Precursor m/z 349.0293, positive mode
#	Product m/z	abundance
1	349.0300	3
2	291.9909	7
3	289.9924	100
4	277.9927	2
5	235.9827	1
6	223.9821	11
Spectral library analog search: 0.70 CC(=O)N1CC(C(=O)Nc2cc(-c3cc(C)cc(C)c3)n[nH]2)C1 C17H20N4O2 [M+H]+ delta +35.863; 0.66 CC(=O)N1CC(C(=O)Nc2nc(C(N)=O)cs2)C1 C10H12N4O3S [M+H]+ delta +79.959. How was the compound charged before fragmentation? [M+H]+. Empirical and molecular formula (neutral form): C14H13BrN4O2. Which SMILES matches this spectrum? CC(=O)N1CC(C(=O)Nc2ccc3cc(Br)cnc3n2)C1. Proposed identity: 1-acetyl-N-(6-bromo-1,8-naphthyridin-2-yl)azetidine-3-carboxamide. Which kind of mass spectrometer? Bruker timsTOF Pro 2. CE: 20 eV. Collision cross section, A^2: 169.0.
